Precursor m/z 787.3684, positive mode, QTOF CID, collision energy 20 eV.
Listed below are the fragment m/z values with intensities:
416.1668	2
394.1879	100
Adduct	[2M+H]+
Formula	C21H23N5O3
